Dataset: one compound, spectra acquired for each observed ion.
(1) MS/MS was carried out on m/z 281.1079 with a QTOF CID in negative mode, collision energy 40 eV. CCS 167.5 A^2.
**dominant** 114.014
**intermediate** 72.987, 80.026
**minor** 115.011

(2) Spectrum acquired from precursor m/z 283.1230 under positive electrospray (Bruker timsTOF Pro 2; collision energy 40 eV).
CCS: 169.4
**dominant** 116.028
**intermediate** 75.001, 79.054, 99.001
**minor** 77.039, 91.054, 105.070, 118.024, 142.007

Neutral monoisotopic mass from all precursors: 282.1152 from 281.1079 as [M-H]-, 282.1157 from 283.1230 as [M+H]+.
formula: C12H18N4O2S
fragments: from the [M-H]- precursor, 114.014 C3H4N3S-
smiles: O=C(Nc1nnc(C)s1)NC1CC2CC(CO)CC21
name: rac-3-[(1R,5R,6S)-3-(hydroxymethyl)bicyclo[3.2.0]heptan-6-yl]-1-(5-methyl-1,3,4-thiadiazol-2-yl)urea
